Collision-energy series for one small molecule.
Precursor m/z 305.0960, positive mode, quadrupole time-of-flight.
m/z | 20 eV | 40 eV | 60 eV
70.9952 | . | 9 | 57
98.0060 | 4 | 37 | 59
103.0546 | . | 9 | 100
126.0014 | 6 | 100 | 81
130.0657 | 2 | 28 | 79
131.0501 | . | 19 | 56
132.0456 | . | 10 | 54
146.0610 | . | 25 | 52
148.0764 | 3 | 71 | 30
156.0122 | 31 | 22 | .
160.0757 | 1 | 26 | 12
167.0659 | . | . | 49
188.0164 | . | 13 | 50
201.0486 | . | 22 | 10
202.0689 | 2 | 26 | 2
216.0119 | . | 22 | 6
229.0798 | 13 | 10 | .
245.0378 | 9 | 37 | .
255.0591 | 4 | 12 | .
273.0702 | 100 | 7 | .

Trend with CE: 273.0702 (C14H13N2O2S+) dominant early, 103.0546 (C8H7+) dominant late.
- How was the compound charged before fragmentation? [M+H]+
- MS2 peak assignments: 273.0702 C14H13N2O2S+, 255.0591 C14H11N2OS+, 245.0378 C12H9N2O2S+, 229.0798 C13H13N2S+, 216.0119 C11H6NO2S+, 201.0486 C11H9N2S+, 167.0659 C8H11N2S+, 160.0757 C10H10NO+
- what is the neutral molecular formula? C15H16N2O3S
- Elucidated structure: COCc1ncsc1C(=O)N1CCCc2cccc(O)c21
